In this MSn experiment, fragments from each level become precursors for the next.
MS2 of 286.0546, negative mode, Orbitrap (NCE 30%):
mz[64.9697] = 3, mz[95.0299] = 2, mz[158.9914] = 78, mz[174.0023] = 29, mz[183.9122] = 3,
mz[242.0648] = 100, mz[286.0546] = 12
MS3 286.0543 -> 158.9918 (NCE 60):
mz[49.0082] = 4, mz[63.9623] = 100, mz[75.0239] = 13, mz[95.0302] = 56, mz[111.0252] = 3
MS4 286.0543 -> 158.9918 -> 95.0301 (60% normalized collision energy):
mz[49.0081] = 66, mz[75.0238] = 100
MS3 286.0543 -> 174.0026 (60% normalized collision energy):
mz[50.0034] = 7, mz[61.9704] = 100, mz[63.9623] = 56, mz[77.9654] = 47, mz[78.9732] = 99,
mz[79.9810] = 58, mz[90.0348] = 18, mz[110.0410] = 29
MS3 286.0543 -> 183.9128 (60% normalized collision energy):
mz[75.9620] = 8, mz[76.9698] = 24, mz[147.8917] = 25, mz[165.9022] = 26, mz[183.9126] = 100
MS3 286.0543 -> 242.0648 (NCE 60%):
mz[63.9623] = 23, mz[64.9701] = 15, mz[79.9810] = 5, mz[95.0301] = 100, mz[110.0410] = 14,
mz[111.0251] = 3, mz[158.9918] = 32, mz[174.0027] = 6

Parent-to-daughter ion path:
C12H13FNO4S- -(C6H9NO2)-> C6H4FO2S- -(O2S)-> C6H4F-
C12H13FNO4S- -(C6H8O2)-> C6H5FNO2S-
C12H13FNO4S- -(CO2)-> C11H13FNO2S-
adduct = [M-H]-
formula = C12H14FNO4S
smiles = O=C(O)C1CCN(S(=O)(=O)c2ccc(F)cc2)CC1
